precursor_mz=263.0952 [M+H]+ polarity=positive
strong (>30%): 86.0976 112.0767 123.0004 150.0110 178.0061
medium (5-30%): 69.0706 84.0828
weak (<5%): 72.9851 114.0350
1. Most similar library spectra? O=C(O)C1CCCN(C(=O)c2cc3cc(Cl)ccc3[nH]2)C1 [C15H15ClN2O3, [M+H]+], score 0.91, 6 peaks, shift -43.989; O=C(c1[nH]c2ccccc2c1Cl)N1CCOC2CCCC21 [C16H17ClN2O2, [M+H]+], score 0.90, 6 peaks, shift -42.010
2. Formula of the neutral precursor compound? C14H15ClN2O
3. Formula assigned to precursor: C14H16ClN2O+
4. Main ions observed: 178.0061 C9H5ClNO+, 150.0110 C8H5ClN+, 114.0350 C8H4N+, 112.0767 C6H10NO+, 86.0976 C5H12N+, 84.0828 C5H10N+, 69.0706 C5H9+
5. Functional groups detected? amide, benzene ring, indole, piperidine, aryl chloride
6. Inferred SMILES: O=C(c1cc2cc(Cl)ccc2[nH]1)N1CCCCC1
7. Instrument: Bruker timsTOF Pro 2
8. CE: 40 eV
9. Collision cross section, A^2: 162.3
